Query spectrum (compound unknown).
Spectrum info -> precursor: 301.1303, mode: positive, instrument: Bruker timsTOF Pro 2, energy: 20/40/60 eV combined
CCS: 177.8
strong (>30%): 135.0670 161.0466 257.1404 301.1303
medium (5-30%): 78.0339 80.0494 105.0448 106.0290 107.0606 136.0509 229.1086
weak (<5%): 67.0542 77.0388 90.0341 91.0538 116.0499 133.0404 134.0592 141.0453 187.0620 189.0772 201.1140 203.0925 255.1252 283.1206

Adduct [M+H]+ -> M = 301.1303 - 1.0073 = 300.1230 Da
Accurate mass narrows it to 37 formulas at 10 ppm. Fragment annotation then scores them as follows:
C15H16N4O3 +2.6 ppm, 99%
C9H17N8O2P +6.0 ppm, 98%
C10H14F2N8O -9.5 ppm, 71%
Fragment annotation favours C15H16N4O3, with a +2.6 ppm error and RDBE of 10.
Fragments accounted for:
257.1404 C14H17N4O+, loss of carbon dioxide (CO2)
229.1086 C12H13N4O+, loss of C3H4O2
189.0772 C9H9N4O+, loss of C6H8O2
161.0466 C7H5N4O+, loss of C8H12O2
135.0670 C6H7N4+, loss of C9H10O3
134.0592 C8H8NO+, loss of C7H9N3O2
106.0290 C6H4NO+, loss of C9H13N3O2
For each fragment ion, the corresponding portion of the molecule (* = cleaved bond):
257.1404 *C1(C(=O)Nc2ccc3[nH]nnc3c2)CC2(CCC2)C1
161.0466 *C(=O)Nc1ccc2[nH]nnc2c1
135.0670 *Nc1ccc2[nH]nnc2c1
134.0592 *NC(=O)C1(*)CC2(CCC2)C1
Result: 2-[(1H-1,2,3-benzotriazol-5-yl)carbamoyl]spiro[3.3]heptane-2-carboxylic acid | C15H16N4O3 | O=C(O)C1(C(=O)Nc2ccc3[nH]nnc3c2)CC2(CCC2)C1
